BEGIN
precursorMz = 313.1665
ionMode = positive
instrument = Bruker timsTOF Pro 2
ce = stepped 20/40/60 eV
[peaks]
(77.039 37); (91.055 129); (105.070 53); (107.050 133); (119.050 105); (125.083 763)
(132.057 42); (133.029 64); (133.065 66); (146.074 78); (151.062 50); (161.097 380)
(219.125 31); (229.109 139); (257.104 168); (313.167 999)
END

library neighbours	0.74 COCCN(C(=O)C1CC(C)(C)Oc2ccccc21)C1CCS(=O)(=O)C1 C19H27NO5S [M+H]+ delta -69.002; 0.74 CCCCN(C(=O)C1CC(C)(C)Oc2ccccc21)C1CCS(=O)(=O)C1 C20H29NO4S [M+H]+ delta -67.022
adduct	[M+H]+
neutral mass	312.1586
candidate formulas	C17H20N4O2 (+1.9 ppm), C16H24O6 (+6.2 ppm), C14H24N4O2S (-8.9 ppm), C14H30ClO3P (-9.2 ppm); 32 CHNOPSFCl formulas within 10 ppm
formula	C17H20N4O2
fragments	257.104 C13H13N4O2+; 229.109 C12H13N4O+; 161.097 C11H13O+; 125.083 C5H9N4+; 107.050 C7H7O+
groups	amide, benzene ring
smiles	CC1(C)CC(C(=O)Nc2nncn2C2CC2)c2ccccc2O1
name	N-(4-cyclopropyl-4H-1,2,4-triazol-3-yl)-2,2-dimethyl-3,4-dihydro-2H-1-benzopyran-4-carboxamide
